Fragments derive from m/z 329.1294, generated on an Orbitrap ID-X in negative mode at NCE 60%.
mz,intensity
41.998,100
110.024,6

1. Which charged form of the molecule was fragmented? [M-H]-
2. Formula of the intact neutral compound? C21H18N2O2
3. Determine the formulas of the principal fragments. 41.998 CNO-
4. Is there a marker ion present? 41.998 = cyanate
5. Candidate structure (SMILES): o1cccc1C(=O)NCC(c1ccccc1)c1c[nH]c2ccccc12
